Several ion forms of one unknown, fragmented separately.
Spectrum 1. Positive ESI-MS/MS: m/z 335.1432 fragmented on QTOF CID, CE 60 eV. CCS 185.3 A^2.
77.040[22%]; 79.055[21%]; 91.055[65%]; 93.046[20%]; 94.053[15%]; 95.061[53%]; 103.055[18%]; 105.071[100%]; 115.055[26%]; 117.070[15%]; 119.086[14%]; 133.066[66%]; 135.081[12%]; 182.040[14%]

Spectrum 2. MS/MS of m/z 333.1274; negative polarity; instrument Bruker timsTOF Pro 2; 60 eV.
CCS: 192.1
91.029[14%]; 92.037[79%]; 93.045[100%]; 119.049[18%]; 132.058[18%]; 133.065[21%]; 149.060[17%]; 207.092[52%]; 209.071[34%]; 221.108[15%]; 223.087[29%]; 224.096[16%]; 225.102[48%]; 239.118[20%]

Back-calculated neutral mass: 334.1359 from 335.1432 as [M+H]+, 334.1347 from 333.1274 as [M-H]-.
- Assigned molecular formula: C17H22N2O3S
- What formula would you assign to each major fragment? from the [M-H]- precursor, 133.065 C9H9O-, 132.058 C9H8O-, 93.045 C5H5N2-, 91.029 C5H3N2-
- Structure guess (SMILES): CCOc1cc(C)c(C(C)C)cc1S(=O)(=O)Nc1ccncc1
